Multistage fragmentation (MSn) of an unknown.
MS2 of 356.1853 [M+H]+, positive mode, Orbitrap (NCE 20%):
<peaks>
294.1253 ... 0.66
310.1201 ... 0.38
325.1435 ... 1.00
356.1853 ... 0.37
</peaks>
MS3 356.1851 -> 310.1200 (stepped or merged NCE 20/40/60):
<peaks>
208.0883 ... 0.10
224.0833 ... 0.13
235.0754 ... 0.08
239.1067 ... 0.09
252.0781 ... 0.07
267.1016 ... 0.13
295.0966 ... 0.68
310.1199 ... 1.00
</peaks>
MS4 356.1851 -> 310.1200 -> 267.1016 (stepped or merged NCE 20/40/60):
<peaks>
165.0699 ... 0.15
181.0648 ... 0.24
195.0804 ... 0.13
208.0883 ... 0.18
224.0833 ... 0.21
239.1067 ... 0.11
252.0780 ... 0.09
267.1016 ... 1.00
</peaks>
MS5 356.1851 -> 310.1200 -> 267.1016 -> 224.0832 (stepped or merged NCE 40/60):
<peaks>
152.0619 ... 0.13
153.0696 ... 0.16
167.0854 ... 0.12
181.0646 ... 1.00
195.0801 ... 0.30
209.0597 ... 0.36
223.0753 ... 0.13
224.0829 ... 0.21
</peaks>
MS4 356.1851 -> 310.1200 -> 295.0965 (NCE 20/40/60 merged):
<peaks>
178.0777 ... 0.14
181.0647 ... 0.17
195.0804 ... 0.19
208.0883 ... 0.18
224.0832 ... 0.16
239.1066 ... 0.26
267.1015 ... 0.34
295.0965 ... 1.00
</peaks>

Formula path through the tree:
C21H26NO4+ -(C2H8N)-> C19H18O4+ -(C2H3O)-> C17H15O3+ -(C2H3O)-> C15H12O2+
C21H26NO4+ -(C2H8N)-> C19H18O4+ -(CH3)-> C18H15O4+
- Based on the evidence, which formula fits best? C21H25NO4
- What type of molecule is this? Alkaloids and derivatives / Aporphines
- Molecular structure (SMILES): COc1cc2c(cc1OC)-c1c(OC)c(OC)cc3c1C(C2)N(C)CC3
- Name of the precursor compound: Glaucine
- Isolated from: Glaucium flavum, Berberis integerrima, Berberis nummularia and 44 more
